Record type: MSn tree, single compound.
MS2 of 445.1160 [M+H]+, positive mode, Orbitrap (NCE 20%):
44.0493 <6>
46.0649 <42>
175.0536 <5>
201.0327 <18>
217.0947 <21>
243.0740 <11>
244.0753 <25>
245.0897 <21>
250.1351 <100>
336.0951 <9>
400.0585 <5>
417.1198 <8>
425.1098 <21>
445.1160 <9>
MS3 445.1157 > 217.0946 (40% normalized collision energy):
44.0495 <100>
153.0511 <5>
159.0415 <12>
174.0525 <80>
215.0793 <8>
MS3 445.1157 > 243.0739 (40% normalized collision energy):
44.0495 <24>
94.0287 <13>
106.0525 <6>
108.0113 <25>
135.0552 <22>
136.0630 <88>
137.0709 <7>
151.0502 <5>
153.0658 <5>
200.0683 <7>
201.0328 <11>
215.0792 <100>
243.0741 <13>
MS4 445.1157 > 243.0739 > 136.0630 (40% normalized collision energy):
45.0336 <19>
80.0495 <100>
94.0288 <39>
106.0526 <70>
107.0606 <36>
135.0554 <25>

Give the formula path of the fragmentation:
C18H20F3N4O4S+ -(C8H8N2O4S)-> C10H12F3N2+
C18H20F3N4O4S+ -(C7H10N2O3S)-> C11H10F3N2O+ -(C4H2F3)-> C7H8N2O+
Q: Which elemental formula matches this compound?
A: C18H19F3N4O4S
Q: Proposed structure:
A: c1cc(C2C(=O)NCCN2C(=O)c2cc(S(=O)(=O)N(C)C)c[nH]2)ccc1C(F)(F)F
